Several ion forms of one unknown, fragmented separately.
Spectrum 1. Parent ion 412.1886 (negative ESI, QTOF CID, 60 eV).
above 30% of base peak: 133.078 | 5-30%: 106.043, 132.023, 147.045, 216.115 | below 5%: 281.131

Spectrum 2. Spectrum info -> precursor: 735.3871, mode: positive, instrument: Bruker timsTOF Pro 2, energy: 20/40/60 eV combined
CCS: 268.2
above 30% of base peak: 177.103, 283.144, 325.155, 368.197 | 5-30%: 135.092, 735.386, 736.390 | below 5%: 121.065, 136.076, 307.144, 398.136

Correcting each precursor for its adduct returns 367.1904 from 412.1886 as [M+HCOO]-; 367.1899 from 735.3871 as [2M+H]+.
FORMULA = C21H25N3O3
FRAGMENTS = from the [M+HCOO]- precursor, 281.131 C17H17N2O2-; 216.115 C12H14N3O-; 147.045 C9H7O2-; 133.078 C8H9N2-
SMILES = COc1cccc(CC(=O)N2CCc3ccc(NC(=O)CC(C)N)cc32)c1
